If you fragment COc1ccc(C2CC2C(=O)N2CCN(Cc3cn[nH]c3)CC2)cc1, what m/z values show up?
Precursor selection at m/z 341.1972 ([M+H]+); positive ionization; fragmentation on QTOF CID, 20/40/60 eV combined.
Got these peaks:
strong (>30%): 81.045 [C4H5N2+] 160.052 [C8H6N3O+] 175.076 [C11H11O2+] 261.161 [C15H21N2O2+]
medium (5-30%): 87.092 [C4H11N2+] 91.055 [C7H7+] 115.054 [C9H7+] 131.049 [C9H7O+] 132.057 [C7H6N3+] 142.042 143.049 [C10H7O+] 144.057 147.081 [C10H11O+] 157.065 [C11H9O+] 167.130 [C8H15N4+] 341.197 [C19H25N4O2+]
weak (<5%): 117.070 [C9H9+]
